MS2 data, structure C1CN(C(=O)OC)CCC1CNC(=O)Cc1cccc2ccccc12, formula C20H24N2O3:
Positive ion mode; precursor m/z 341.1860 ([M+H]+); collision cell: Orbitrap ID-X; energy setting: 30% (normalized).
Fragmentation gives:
major, >30%: 141.070 [C11H9+], 141.102 [C7H13N2O+], 309.160 [C19H21N2O2+]. moderate, 5-30%: 98.096 [C6H12N+], 156.102 [C8H14NO2+], 170.096 [C12H12N+]. minor, <5%: 115.123 [C6H15N2+], 173.129 [C8H17N2O2+], 198.091 [C13H12NO+], 281.165 [C18H21N2O+], 291.149 [C19H19N2O+].
